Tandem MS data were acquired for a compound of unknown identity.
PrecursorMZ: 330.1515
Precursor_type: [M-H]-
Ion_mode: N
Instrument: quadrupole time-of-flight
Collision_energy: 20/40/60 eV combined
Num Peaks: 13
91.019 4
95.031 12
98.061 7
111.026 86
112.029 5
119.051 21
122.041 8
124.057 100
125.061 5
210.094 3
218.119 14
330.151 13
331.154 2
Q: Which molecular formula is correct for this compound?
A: C19H22FNO3
Q: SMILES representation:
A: CN(CCc1ccccc1O)C(=O)C(C)(C)Oc1ccc(F)cc1
